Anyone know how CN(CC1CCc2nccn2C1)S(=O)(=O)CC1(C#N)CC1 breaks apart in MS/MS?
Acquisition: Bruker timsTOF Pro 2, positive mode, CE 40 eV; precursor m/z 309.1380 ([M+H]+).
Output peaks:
m/e|Rel. Int.
121.077|100.0
82.053|41.9
150.103|17.4
136.098|17.0
95.061|11.6
309.139|11.3
96.069|9.1
107.061|8.9
84.082|7.8
164.119|5.1
81.046|3.7
108.068|3.6
